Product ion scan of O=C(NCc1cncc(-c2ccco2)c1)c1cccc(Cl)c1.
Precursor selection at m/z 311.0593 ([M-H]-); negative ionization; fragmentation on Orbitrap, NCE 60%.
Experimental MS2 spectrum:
41.998   23 / 107.050   7 / 144.045   100 / 171.056   8 / 183.011   6
